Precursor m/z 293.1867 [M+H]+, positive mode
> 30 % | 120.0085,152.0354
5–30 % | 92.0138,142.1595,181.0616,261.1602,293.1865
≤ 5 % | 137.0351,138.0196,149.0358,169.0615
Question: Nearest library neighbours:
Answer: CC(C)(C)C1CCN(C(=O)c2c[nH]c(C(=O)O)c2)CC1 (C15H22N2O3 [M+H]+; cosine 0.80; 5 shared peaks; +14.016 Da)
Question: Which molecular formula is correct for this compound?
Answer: C16H24N2O3
Question: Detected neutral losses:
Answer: CH4O (methanol) to 261.1602
Question: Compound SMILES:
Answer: COC(=O)c1cc(C(=O)N2CC(C(C)C)C2C(C)C)c[nH]1
Question: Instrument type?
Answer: Bruker timsTOF Pro 2
Question: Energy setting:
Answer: 20/40/60 eV combined
Question: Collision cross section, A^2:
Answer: 173.8
